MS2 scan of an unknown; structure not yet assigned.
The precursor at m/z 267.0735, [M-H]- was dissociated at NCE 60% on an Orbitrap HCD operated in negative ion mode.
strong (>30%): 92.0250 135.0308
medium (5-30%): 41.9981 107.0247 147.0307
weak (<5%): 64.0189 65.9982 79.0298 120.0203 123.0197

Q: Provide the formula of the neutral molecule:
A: C10H12N4O5
Q: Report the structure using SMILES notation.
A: OCC1OC(n2ncc3c(O)ncnc32)C(O)C1O
